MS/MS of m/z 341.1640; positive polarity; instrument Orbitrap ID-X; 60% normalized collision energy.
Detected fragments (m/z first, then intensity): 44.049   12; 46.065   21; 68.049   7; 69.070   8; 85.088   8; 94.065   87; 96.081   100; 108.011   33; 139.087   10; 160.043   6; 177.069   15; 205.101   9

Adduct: [M+H]+. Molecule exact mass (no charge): 340.1569. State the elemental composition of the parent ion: C15H25N4O3S+. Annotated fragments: 205.101 C8H17N2O2S+; 177.069 C6H13N2O2S+; 139.087 C7H11N2O+; 108.011 C2H6NO2S+; 96.081 C6H10N+; 94.065 C6H8N+; 46.065 C2H8N+; 44.049 C2H6N+. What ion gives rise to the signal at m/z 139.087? C7H11N2O+. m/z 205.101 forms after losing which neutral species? C7H8N2O. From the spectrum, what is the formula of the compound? C15H24N4O3S. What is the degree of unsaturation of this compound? 6. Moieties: sulfonamide, urea, benzene ring, piperidine. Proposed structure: CN(C)S(=O)(=O)N1CCC(CNC(=O)Nc2ccccc2)CC1.
